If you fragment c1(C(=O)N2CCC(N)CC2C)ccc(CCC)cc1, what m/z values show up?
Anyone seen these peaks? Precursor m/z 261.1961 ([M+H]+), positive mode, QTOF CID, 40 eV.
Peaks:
(91.0543,51) = C7H7+
(103.0540,2) = C8H7+
(104.0612,2) = C8H8+
(117.0700,5) = C9H9+
(119.0860,20) = C9H11+
(147.0810,100) = C10H11O+
CCS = 165.9
